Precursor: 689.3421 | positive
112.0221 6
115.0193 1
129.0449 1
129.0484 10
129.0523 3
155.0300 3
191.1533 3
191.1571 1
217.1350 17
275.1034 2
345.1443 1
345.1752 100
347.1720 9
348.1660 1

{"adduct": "[2M+H]+", "formula": "C18H24N4OS", "name": "1-({3-[(pyrrolidin-1-yl)methyl]phenyl}methyl)-3-[1-(1,3-thiazol-2-yl)ethyl]urea", "smiles": "CC(NC(=O)NCc1cccc(CN2CCCC2)c1)c1nccs1", "instrument": "Bruker timsTOF Pro 2", "collision_energy": "40 eV", "ccs": "244.8"}
